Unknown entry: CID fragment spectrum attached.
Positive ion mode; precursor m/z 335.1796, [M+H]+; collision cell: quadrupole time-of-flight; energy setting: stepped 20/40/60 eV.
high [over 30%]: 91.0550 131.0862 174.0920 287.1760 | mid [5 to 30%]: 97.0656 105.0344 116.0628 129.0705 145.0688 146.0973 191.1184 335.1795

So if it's [M+H]+, the molecule itself is 335.1796 - 1.0073 = 334.1723 Da.
Accurate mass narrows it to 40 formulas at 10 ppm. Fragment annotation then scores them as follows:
C18H26N2O2S +2.5 ppm, 100%
C15H22N6O3 -9.0 ppm, 96%
C18H23FN2O3 +9.1 ppm, 96%
In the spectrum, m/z 145.0688 is attributed to C7H13OS+ from C18H26N2O2S, which C15H22N6O3 cannot reproduce.
Best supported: C18H26N2O2S, mass error +2.5 ppm, RDBE 7.
Fragment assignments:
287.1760 C17H23N2O2+, loss of methanethiol (CH4S)
191.1184 C11H15N2O+, loss of C7H12OS
174.0920 C11H12NO+, loss of C7H15NOS
145.0688 C7H13OS+, loss of C11H14N2O
131.0862 C10H11+, loss of C8H16N2O2S
129.0705 C10H9+, loss of C8H18N2O2S
116.0628 C9H8+, loss of C9H19N2O2S
97.0656 C6H9O+, loss of C12H18N2OS
91.0550 C7H7+, loss of C11H20N2O2S; benzyl/tropylium
These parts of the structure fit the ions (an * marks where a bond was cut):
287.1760 *C1(CNC(=O)N2CCCC2c2ccccc2)CCOCC1
191.1184 *NC(=O)N1CCCC1c1ccccc1
174.0920 *C(=O)N1CCCC1c1ccccc1
145.0688 *CC1(SC)CCOCC1
Assigned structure CSC1(CNC(=O)N2CCCC2c2ccccc2)CCOCC1; molecular formula C18H26N2O2S.
